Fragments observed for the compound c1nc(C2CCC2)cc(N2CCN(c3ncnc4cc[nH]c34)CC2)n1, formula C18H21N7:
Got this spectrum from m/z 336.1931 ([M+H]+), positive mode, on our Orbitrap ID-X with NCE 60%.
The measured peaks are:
```
m/z=187.0977 | RelativeIntensity=54.6 | id=C10H11N4+
m/z=176.1181 | RelativeIntensity=10.7 | id=C10H14N3+
m/z=174.1025 | RelativeIntensity=99.9 | id=C10H12N3+
m/z=161.0820 | RelativeIntensity=86.0 | id=C8H9N4+
m/z=148.0867 | RelativeIntensity=100.0 | id=C8H10N3+
m/z=143.0602 | RelativeIntensity=10.2 | id=C9H7N2+
m/z=134.0711 | RelativeIntensity=11.3 | id=C7H8N3+
m/z=122.0710 | RelativeIntensity=8.8 | id=C6H8N3+
```
